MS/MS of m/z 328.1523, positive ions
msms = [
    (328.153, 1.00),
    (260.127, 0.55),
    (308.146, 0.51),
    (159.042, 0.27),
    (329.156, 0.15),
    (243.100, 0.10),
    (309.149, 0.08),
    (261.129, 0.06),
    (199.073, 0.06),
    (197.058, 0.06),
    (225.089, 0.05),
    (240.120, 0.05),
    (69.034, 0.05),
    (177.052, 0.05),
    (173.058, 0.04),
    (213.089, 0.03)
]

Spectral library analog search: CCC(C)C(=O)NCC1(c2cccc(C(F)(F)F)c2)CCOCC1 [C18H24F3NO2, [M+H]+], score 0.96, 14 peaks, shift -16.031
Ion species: [M+H]+
Formula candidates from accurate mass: C13H26ClNO6 (+0.5 ppm), C17H20F3NO2 (+1.3 ppm), C11H25N3O6S (-4.2 ppm), C12H18F5N5 (-9.8 ppm); 43 CHNOPSFCl formulas within 10 ppm
What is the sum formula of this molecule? C17H20F3NO2
What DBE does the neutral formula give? 7
Please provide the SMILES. O=C(NCC1(c2cccc(C(F)(F)F)c2)CCOCC1)C1CC1
Instrument: Bruker timsTOF Pro 2
Energy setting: stepped 20/40/60 eV
CCS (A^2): 171.4
